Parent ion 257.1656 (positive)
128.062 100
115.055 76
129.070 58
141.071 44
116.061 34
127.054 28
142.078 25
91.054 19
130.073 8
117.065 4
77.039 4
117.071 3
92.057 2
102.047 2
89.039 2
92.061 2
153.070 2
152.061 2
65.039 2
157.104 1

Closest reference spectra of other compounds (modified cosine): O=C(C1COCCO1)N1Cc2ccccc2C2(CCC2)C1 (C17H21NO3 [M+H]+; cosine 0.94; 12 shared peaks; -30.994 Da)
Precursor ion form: [M+H]+
Exact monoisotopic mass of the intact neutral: 256.1576
Which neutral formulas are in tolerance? C16H20N2O (+3.0 ppm), C14H25O2P (-3.5 ppm), C6H21FN8S (-4.2 ppm), C11H20F4N2 (+8.0 ppm), C9H17FN8 (+9.0 ppm); 10 CHNOPSFCl formulas within 10 ppm
MolecularFormula: C16H20N2O
Major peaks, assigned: 142.078 C11H10+; 141.071 C11H9+; 129.070 C10H9+; 128.062 C10H8+; 127.054 C10H7+; 115.055 C9H7+; 91.054 C7H7+; 77.039 C6H5+
Diagnostic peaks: 91.054 = benzyl/tropylium; 77.039 = phenyl
SMILES: O=C(NCC1CC12CCc1ccccc12)NC1CC1
Give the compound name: 1-cyclopropyl-3-({2',3'-dihydrospiro[cyclopropane-1,1'-inden]-3-yl}methyl)urea
Instrument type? Bruker timsTOF Pro 2
Energy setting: 60 eV
CCS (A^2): 156.5
